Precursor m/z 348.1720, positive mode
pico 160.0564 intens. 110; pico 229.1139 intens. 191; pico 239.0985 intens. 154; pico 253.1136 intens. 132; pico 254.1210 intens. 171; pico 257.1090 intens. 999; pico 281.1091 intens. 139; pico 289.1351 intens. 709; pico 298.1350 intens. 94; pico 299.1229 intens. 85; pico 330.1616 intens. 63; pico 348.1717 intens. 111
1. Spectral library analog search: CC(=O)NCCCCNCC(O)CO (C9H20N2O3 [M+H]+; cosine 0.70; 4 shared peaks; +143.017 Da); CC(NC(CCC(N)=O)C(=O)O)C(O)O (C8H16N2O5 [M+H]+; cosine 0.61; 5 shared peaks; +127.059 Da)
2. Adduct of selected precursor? [M+H]+
3. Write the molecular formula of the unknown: C18H22FN3O3
4. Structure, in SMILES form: COCc1cc(N2CCCC(O)(CC(N)=O)C2)c2cc(F)ccc2n1
5. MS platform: Bruker timsTOF Pro 2
6. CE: 40 eV
7. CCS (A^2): 180.3
